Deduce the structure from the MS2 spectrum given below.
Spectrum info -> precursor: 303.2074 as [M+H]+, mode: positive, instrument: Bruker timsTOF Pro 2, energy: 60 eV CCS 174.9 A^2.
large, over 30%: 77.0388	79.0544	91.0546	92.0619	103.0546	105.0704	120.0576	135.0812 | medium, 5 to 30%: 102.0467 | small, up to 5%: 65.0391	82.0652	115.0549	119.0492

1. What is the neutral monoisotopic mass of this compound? 302.1994
2. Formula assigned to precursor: C18H27N2O2+
3. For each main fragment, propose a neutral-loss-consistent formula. 135.0812 C9H11O+, 120.0576 C8H8O+, 105.0704 C8H9+, 103.0546 C8H7+, 92.0619 C7H8+, 91.0546 C7H7+, 79.0544 C6H7+, 77.0388 C6H5+
4. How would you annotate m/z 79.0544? C6H7+
5. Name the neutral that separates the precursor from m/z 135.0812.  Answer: C9H16N2O
6. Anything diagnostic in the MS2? 91.0546 = benzyl/tropylium; 77.0388 = phenyl
7. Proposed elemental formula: C18H26N2O2
8. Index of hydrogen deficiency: 7
9. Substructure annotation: amide, methoxy, tertiary amine, benzene ring, piperidine
10. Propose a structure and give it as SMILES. c1c(CN2CCC(NC(=O)C3CC3)CC2)ccc(C)c1OC
11. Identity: N-{1-[(3-methoxy-4-methylphenyl)methyl]piperidin-4-yl}cyclopropanecarboxamide
